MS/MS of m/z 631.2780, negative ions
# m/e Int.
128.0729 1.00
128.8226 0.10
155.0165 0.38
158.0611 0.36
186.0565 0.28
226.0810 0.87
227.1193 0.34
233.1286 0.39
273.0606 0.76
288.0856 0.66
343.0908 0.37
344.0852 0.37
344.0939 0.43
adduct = [2M-H]-
formula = C17H20N2O4
fragments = 233.1286 C13H17N2O2-; 227.1193 C14H15N2O-; 186.0565 C11H8NO2-; 158.0611 C10H8NO-; 128.0729 C6H10NO2-
rdbe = 9
smiles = COc1ccc2[nH]cc(CC(=O)N3CCCCC3C(=O)O)c2c1
instrument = Bruker timsTOF Pro 2
collision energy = 60 eV
ccs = 244.1
